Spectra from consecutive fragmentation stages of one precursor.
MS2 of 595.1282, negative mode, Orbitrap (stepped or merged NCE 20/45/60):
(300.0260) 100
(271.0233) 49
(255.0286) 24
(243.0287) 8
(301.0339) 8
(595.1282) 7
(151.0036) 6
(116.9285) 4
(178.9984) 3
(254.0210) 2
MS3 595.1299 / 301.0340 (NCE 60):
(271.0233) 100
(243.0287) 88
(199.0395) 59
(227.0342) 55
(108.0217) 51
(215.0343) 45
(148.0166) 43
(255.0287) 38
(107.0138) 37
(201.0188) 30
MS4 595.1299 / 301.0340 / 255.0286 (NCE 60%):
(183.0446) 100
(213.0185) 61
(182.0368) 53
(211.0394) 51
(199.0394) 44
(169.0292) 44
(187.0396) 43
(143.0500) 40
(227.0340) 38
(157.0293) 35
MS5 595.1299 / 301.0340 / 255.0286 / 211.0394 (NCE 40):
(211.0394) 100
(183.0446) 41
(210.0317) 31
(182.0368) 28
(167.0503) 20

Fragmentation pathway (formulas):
C26H27O16-, minus C11H18O9 gives C15H9O7-, minus CH2O2 gives C14H7O5-, minus CO2 gives C13H7O3-
Adduct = [M-H]-
Formula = C26H28O16
Class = Flavonoids / Flavonoid glycosides
Smiles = O=c1c(OC2OC(CO)C(O)C(O)C2OC2OCC(O)(CO)C2O)c(-c2ccc(O)c(O)c2)oc2cc(O)cc(O)c12
